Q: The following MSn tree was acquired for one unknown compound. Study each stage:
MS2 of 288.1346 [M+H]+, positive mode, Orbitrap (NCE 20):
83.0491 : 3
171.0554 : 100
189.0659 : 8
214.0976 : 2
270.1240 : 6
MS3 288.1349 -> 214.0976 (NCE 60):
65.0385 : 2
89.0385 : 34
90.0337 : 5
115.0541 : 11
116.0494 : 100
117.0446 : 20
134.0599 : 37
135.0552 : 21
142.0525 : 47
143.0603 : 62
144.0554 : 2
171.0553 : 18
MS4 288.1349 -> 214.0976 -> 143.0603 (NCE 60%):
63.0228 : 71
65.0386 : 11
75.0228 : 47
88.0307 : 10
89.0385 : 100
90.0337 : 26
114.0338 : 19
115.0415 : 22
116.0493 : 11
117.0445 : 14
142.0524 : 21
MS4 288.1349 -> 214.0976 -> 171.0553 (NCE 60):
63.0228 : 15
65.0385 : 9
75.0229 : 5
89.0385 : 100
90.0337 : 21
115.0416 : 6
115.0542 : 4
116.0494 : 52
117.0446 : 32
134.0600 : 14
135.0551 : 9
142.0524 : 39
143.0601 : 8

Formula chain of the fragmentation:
C15H18N3O3+ -(C3H6O2)-> C12H12N3O+ -(C3H5NO)-> C9H7N2+
C15H18N3O3+ -(C3H6O2)-> C12H12N3O+ -(C2H5N)-> C10H7N2O+
What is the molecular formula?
C15H17N3O3
Give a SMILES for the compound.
CC(NC(=O)c1ccc(-n2cccn2)cc1)C(C)C(=O)O
